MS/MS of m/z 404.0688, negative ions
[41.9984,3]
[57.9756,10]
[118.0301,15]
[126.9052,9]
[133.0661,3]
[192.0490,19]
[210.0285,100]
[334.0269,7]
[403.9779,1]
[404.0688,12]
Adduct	[M-H]-
Neutral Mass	405.0759
Formula	C19H14F3N3O2S
Fragments	334.0269 C15H7F3N3OS-; 192.0490 C10H10NOS-; 57.9756 CNS-
Smiles	CC1(C)C(=O)N(c2ccc(C#N)c(C(F)(F)F)c2)C(=S)N1c1ccc(O)cc1
Instrument	Orbitrap ID-X
Collision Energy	NCE 30
